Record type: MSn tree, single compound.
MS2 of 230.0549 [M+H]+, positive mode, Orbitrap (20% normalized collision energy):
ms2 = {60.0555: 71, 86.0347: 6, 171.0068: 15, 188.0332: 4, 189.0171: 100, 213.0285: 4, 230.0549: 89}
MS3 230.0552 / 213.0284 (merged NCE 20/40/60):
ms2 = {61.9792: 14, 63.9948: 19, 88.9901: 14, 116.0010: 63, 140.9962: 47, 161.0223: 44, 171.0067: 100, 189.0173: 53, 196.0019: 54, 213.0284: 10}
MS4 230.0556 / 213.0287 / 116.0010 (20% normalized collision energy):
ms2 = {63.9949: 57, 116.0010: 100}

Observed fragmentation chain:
C6H9ClN7O+, minus H3N gives C6H6ClN6O+
{"formula": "C6H8ClN7O", "class": "Organoheterocyclic compounds > Diazines > Pyrazines", "smiles": "NC(N)=NC(=O)c1nc(Cl)c(N)nc1N", "name": "Amiloride"}
